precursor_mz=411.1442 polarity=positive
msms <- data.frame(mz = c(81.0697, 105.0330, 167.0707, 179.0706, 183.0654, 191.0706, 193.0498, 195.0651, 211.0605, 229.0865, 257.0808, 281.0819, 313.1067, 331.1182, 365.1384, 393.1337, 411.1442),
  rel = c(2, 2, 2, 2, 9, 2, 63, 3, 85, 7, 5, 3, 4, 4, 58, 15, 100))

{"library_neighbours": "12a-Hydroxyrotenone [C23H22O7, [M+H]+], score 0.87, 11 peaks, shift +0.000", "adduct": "[M+H]+", "candidate_formulas": "C23H22O7 (+0.9 ppm), C18H23ClF4N2O2 (-3.6 ppm), C21H27FO3S2 (-4.0 ppm), C17H24ClN6O2P (-4.3 ppm); 99 CHNOPSFCl formulas within 5 ppm", "formula": "C23H22O7", "fragments": "365.1384 C22H21O5+; 211.0605 C10H11O5+; 193.0498 C10H9O4+", "instrument": "Orbitrap ID-X", "collision_energy": "20% (normalized)"}
